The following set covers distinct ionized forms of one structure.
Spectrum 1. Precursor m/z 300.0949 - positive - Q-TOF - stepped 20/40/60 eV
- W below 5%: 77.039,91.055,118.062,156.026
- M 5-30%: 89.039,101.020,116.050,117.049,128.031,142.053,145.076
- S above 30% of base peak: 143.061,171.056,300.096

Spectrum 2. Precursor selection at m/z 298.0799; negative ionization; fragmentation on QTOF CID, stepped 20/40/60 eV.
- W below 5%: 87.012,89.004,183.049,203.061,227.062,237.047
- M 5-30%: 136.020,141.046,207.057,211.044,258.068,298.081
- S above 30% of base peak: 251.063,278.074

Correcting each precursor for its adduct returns 299.0876 from 300.0949 as [M+H]+, 299.0872 from 298.0799 as [M-H]-.
Which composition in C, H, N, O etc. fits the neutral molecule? C16H11F2N3O
Which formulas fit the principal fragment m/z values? from the [M-H]- precursor, 278.074 C16H9FN3O-; 258.068 C16H8N3O-; 211.044 C13H6FNO-; 141.046 C9H5N2-; 136.020 C7H3FNO-
2D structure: O=C(Nc1ccc(F)cc1F)c1cccc(-n2cccn2)c1
Best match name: N-(2,4-difluorophenyl)-3-(1H-pyrazol-1-yl)benzamide
